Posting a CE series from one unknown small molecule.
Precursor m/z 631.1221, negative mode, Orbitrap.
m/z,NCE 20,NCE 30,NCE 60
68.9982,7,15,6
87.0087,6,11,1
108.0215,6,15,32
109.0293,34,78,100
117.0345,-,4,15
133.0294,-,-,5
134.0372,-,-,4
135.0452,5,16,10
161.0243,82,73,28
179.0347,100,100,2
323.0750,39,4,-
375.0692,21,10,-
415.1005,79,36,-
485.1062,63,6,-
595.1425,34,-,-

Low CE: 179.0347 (C9H7O4-) most intense. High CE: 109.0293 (C6H5O2-) most intense.
What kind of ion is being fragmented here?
[M+Cl]-
Major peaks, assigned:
595.1425 C30H27O13-, 179.0347 C9H7O4-, 161.0243 C9H5O3-, 135.0452 C8H7O2-, 117.0345 C8H5O-, 109.0293 C6H5O2-, 108.0215 C6H4O2-, 87.0087 C3H3O3-
Formula:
C30H28O13
Class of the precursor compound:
Saccharolipids
Structure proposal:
O=C1C=CC(O)(C=CC(=O)OCC2OC(Oc3ccc(O)cc3)C(O)C(OC(=O)C=CC3(O)C=CC(=O)C=C3)C2O)C=C1
